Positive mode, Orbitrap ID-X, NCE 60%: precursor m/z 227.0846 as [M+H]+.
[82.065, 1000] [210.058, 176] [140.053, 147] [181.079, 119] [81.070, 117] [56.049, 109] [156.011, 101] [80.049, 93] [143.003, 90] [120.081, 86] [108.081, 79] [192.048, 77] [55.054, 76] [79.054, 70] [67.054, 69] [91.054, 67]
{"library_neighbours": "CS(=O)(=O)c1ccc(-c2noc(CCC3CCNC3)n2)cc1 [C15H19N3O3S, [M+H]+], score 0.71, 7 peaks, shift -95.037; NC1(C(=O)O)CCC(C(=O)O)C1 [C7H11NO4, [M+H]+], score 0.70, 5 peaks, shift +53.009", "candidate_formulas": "C10H14N2O2S (-1.2 ppm), C5H15ClN6S (+2.6 ppm), C7H12F2N2O4 (+3.6 ppm); 8 CHNOPSFCl formulas within 5 ppm", "formula": "C10H14N2O2S", "fragments": "210.058 C10H12NO2S+, 181.079 C9H13N2S+, 140.053 C7H10NS+, 82.065 C5H8N+, 81.070 C6H9+", "smiles": "O=C(O)c1csc(CC2CCNCC2)n1"}
